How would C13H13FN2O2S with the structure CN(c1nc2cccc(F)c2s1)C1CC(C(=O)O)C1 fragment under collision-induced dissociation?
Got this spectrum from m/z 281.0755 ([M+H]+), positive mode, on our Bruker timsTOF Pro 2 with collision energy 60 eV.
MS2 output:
STRONG:
83.0297, 127.0015, 154.0125 [C7H5FNS+], 166.0125 [C8H5FNS+], 168.0180, 207.0388 [C10H8FN2S+]
MEDIUM:
153.0045 [C7H4FNS+], 193.0238 [C9H6FN2S+]
Ion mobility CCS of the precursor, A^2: 156.7
